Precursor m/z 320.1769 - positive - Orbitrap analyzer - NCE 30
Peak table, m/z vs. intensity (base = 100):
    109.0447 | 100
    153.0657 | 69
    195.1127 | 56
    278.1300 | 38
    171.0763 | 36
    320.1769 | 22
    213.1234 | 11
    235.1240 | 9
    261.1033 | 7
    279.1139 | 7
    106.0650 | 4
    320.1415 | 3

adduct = [M+H]+
neutral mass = 319.1696
precursor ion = C17H23FN3O2+
fragments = 278.1300 C14H17FN3O2+, 261.1033 C14H14FN2O2+, 195.1127 C10H15N2O2+, 153.0657 C7H9N2O2+, 109.0447 C7H6F+
neutral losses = C3H6 (propene) to 278.1300
diagnostic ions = 109.0447 = fluorobenzyl
formula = C17H22FN3O2
rdbe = 8
groups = amide; benzene ring; pyrazole; aryl fluoride
smiles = CCCOc1nn(CCC)cc1C(=O)NCc1ccc(F)cc1
